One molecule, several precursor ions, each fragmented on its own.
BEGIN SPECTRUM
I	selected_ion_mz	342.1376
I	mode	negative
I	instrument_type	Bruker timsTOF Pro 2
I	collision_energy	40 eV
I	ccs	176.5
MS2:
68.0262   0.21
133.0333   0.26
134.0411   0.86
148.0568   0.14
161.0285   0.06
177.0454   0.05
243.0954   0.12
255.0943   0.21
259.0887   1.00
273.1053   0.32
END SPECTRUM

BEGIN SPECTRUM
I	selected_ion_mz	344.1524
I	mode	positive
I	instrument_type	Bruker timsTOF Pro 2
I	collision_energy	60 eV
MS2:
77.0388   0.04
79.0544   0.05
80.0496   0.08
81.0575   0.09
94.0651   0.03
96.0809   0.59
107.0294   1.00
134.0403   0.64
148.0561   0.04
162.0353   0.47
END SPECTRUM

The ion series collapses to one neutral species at 343.1449 from 342.1376 as [M-H]-, 343.1451 from 344.1524 as [M+H]+.
What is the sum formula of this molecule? C17H18FN5O2. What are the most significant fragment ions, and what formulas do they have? from the [M-H]- precursor, 273.1053 C15H14FN2O2-; 259.0887 C14H12FN2O2-; 134.0411 C8H5FN-; 133.0333 C8H4FN-; 68.0262 C2H2N3-. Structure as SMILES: O=C(c1cc2cc(F)ccc2[nH]1)N1CCCC(O)(Cn2ccnn2)C1.
